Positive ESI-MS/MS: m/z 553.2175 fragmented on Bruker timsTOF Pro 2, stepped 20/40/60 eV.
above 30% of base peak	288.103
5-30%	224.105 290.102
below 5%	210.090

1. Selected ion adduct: [2M+Na]+
2. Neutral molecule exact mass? 265.1136
3. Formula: C14H19NO2S
4. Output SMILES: CS(=O)CCNC(=O)C1(c2ccccc2)CCC1
